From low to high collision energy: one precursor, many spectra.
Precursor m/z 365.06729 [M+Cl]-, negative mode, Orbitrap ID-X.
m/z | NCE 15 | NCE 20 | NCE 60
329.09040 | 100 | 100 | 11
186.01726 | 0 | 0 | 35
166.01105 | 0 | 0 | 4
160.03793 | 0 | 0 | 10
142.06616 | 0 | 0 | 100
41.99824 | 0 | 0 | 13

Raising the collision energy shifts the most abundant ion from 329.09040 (C18H12F3N2O-) to 142.06616 (C10H8N-).
Assign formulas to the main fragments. 329.09040 C18H12F3N2O-, 186.01726 C8H3F3NO-, 160.03793 C7H5F3N-, 142.06616 C10H8N-, 41.99824 CNO-. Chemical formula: C18H13F3N2O. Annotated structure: Cc1nc2ccccc2cc1C(=O)Nc1ccc(C(F)(F)F)cc1. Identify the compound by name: 2-methyl-N-[4-(trifluoromethyl)phenyl]-3-quinolinecarboxamide.
